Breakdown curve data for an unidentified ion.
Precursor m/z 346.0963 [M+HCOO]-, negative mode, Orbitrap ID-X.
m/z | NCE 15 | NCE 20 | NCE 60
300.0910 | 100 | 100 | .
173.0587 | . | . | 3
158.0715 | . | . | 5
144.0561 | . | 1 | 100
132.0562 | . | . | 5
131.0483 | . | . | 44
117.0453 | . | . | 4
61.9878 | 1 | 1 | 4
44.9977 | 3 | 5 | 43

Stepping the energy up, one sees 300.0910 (C16H15ClN3O-) lose its lead to 144.0561 (C8H6N3-).
formula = C16H16ClN3O
smiles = OCCNc1nc2ccccc2n1Cc1cccc(Cl)c1
